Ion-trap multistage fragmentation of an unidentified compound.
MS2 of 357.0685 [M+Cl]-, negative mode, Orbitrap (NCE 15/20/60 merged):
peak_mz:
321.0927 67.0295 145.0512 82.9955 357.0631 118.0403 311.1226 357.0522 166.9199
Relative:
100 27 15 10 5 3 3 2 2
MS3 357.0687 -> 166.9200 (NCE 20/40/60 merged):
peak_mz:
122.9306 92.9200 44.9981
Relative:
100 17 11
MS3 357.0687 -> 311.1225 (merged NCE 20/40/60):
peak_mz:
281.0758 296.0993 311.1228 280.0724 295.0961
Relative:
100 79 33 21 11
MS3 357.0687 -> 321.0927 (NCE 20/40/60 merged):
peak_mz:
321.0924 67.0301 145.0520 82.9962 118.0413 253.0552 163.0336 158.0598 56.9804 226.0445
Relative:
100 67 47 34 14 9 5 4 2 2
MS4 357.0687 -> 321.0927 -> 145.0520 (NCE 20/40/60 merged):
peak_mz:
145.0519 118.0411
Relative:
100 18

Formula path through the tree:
C16H14ClN6S- -(ClH)-> C16H13N6S- -(C9H8N2S)-> C7H5N4-
formula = C16H14N6S
smiles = c1cnc2ncnc(NCC(c3ccsc3)n3cccn3)c2c1
